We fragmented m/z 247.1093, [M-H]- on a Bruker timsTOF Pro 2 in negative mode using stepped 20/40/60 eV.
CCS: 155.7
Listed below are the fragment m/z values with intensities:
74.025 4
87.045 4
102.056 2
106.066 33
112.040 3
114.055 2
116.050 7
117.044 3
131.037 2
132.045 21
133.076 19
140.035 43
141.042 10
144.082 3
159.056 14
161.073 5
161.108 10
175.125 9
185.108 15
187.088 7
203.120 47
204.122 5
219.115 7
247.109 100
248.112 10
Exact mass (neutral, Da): 248.1161
PRECURSOR_FORMULA: C13H15N2O3-
Label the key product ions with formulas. 203.120 C12H15N2O-, 140.035 C6H6NO3-, 106.066 C7H8N-
m/z 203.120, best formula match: C12H15N2O-
NEUTRAL_LOSSES: CO2 (carbon dioxide) to 203.120
Best-fit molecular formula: C13H16N2O3
What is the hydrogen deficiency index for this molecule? 7
Functional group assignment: carboxylic acid; lactam; tertiary amine; benzene ring
Report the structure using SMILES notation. CCC(C(=O)O)N1CC(=O)Nc2ccccc2C1
